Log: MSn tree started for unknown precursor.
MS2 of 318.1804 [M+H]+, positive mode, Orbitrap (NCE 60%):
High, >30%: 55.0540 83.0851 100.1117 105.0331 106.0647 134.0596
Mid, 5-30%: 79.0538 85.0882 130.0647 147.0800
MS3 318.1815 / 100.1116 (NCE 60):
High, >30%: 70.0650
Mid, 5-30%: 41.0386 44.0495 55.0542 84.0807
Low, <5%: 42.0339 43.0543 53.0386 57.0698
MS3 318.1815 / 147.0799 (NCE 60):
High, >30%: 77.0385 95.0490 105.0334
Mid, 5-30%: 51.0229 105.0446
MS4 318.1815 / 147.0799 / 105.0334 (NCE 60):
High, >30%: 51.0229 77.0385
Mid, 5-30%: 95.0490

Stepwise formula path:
C17H24N3O3+, minus C11H10N2O3 gives C6H14N+
{"formula": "C17H23N3O3", "name": "3-(3-hydroxy-2,3-dimethylbutan-2-yl)-1-(3-methyl-5-phenyl-1,2-oxazol-4-yl)urea", "smiles": "Cc1noc(-c2ccccc2)c1NC(=O)NC(C)(C)C(C)(C)O"}
